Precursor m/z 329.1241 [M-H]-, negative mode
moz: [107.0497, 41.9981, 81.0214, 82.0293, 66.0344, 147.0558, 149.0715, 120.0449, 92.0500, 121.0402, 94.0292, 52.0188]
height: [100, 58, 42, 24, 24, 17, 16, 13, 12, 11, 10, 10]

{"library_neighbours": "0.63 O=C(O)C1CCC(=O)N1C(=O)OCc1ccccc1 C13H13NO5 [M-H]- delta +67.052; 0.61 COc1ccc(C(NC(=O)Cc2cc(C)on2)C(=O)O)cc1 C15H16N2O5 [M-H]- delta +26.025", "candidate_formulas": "C13H24F2O5S (+0.4 ppm), C12H14N10O2 (+3.8 ppm), C16H18N4O4 (-4.3 ppm); 29 CHNOPSFCl formulas within 5 ppm", "formula": "C16H18N4O4", "precursor_ion": "C16H17N4O4-", "fragments": "107.0497 C7H7O-, 94.0292 C5H4NO-, 82.0293 C4H4NO-, 66.0344 C4H4N-, 52.0188 C3H2N-, 41.9981 CNO-", "smiles": "O=C(O)Cn1cc(C(=O)N2CCC(OCc3ccccc3)C2)nn1", "instrument": "Orbitrap ID-X", "collision_energy": "60% (normalized)"}
